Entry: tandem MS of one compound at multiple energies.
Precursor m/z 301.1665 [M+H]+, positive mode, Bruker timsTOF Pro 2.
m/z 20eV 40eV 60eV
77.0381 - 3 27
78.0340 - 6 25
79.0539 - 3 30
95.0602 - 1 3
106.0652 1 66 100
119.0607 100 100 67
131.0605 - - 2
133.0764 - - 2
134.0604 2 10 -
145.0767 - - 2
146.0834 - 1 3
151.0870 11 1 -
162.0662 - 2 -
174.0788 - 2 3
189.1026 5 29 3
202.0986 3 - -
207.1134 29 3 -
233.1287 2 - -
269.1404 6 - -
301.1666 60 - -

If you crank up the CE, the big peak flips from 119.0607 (C7H7N2+) to 106.0652 (C7H8N+).
{"fragments": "207.1134 C11H15N2O2+, 189.1026 C11H13N2O+, 151.0870 C8H11N2O+, 134.0604 C8H8NO+, 119.0607 C7H7N2+, 106.0652 C7H8N+, 78.0340 C5H4N+, 77.0381 C6H5+", "formula": "C16H20N4O2", "smiles": "CCc1ccnc(C(=O)N2CC(OC)CC2c2ncc[nH]2)c1"}
